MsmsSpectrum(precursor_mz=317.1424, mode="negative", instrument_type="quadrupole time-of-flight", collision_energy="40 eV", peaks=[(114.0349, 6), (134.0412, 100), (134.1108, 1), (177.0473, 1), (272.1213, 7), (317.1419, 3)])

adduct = [M-H]-
neutral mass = 318.1492
candidate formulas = C18H23ClN2O (-0.7 ppm), C16H19FN4O2 (+1.5 ppm), C8H24ClFN8S (-6.4 ppm), C11H22N6O3S (+7.1 ppm), C10H24ClFN4O4 (+8.4 ppm); 39 CHNOPSFCl formulas within 10 ppm
formula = C16H19FN4O2
smiles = NC(=O)CN1CCC(NC(=O)c2cc3c(F)cccc3[nH]2)CC1
name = N-[1-(carbamoylmethyl)piperidin-4-yl]-4-fluoro-1H-indole-2-carboxamide
